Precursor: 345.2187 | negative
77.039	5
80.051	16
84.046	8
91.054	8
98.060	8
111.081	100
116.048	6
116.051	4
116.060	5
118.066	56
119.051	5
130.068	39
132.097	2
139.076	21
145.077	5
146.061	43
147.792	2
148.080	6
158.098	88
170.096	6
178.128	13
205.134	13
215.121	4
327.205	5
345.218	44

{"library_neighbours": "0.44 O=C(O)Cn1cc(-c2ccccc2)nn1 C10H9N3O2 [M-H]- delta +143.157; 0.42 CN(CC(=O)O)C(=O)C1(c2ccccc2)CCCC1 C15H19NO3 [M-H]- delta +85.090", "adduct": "[M-H]-", "candidate_formulas": "C20H30N2O3 (+1.0 ppm), C10H28F2N8O3 (+2.1 ppm), C13H27FN8O2 (+5.4 ppm), C18H27FN6 (-6.2 ppm), C15H28F2N6O (-9.5 ppm); 18 CHNOPSFCl formulas within 10 ppm", "formula": "C20H30N2O3", "smiles": "OC(C(=O)NCC1CC(O)CN1Cc1ccccc1)C1CCCCC1", "name": "N-[(1-benzyl-4-hydroxypyrrolidin-2-yl)methyl]-2-cyclohexyl-2-hydroxyacetamide", "instrument": "Bruker timsTOF Pro 2", "collision_energy": "40 eV", "ccs": "196.4"}
